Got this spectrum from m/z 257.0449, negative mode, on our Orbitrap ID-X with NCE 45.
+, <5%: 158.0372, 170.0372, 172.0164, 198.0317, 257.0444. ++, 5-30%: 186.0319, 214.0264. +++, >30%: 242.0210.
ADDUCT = [M-H]-
NEUTRAL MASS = 258.0528
PRECURSOR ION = C14H9O5-
FRAGMENTS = 242.0210 C13H6O5-; 214.0264 C12H6O4-
NEUTRAL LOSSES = CH3 (a methyl radical) to 242.0210
FORMULA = C14H10O5
RDBE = 10
CLASS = 1-benzopyrans
GROUPS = phenol; methoxy; benzene ring
SMILES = COc1cc(O)cc2oc3cc(O)ccc3c(=O)c12
